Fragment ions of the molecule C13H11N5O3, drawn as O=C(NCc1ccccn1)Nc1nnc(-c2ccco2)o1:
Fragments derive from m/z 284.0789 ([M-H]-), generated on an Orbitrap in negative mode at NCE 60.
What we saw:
41.0141 | 1000
41.9981 | 612
67.0185 | 177
79.0185 | 190
82.0042 | 562
110.0240 | 64
150.0305 | 124
